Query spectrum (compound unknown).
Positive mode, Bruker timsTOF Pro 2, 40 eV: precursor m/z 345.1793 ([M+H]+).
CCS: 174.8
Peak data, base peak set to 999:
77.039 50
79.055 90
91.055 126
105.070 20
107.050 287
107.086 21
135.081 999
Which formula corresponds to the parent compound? C17H23F3N2O2
Exam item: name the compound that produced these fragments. N-{1-[(3-ethoxyphenyl)methyl]-6-(trifluoromethyl)piperidin-3-yl}acetamide
Structural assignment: N(C(C)=O)C1CCC(C(F)(F)F)N(Cc2cccc(OCC)c2)C1
